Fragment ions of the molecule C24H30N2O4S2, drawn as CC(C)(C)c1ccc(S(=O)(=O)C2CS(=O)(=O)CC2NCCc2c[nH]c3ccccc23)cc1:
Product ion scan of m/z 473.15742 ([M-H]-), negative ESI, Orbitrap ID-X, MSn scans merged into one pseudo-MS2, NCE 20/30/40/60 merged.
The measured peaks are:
[(63.96211 | 29) O2S-; (64.96969 | 3) HO2S-; (129.05801 | 6) C9H7N-; (149.09672 | 2); (159.09196 | 3) C10H11N2-; (185.10764 | 63) C12H13N2-; (197.06334 | 100) C10H13O2S-; (223.07853 | 5) C12H15O2S-; (473.15601 | 2) C24H29N2O4S2-]
